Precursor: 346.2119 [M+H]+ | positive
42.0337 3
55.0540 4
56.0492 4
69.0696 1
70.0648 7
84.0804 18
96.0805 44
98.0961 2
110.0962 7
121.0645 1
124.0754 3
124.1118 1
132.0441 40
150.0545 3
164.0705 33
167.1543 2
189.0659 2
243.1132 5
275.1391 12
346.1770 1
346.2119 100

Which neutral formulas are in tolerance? C19H27N3O3 (-1.8 ppm), C11H29ClFN7O2 (-2.6 ppm), C19H30ClF2N (+3.3 ppm), C12H27N9OS (-3.8 ppm); 14 CHNOPSFCl formulas within 5 ppm. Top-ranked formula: C19H27N3O3. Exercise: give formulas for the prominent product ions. 164.0705 C9H10NO2+, 132.0441 C8H6NO+, 96.0805 C6H10N+. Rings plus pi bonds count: 8. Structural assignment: C(=O)(OC)c1ccccc1NC(=O)CN1CCC(N2CCCC2)CC1. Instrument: Orbitrap ID-X. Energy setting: stepped or merged NCE 20/45/60.
